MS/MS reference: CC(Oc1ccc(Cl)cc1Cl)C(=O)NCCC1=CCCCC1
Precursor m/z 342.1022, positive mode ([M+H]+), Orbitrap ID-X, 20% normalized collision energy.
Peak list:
peak_mz:
67.054; 109.101; 181.146; 188.987; 218.013; 234.008; 246.008; 342.102
rel_int:
4; 15; 6; 16; 12; 31; 38; 100
